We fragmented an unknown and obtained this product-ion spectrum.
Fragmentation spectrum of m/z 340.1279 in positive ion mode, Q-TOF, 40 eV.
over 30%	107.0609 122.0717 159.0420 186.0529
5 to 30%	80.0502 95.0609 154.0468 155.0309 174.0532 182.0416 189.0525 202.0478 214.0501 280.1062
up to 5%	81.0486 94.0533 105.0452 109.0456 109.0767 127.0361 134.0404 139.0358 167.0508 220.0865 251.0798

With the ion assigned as [M+H]+, the free molecule has mass 340.1279 - 1.0073 = 339.1206.
Taking C16H16F3N3O2 from the 62 candidates at 10 ppm (+3.4 ppm error, RDBE 9).
MS2 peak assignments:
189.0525 C9H8F3O+, loss of C7H9N3O
186.0529 C9H7F3N+, loss of C7H10N2O2
159.0420 C8H6F3+, loss of C8H11N3O2
122.0717 C6H8N3+, loss of C10H9F3O2
107.0609 C6H7N2+, loss of C10H10F3NO2
Output: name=1-{3H,4H,5H,6H,7H-imidazo[4,5-c]pyridin-5-yl}-2-methoxy-2-[2-(trifluoromethyl)phenyl]ethan-1-one; formula=C16H16F3N3O2; smiles=COC(C(=O)N1CCc2nc[nH]c2C1)c1ccccc1C(F)(F)F
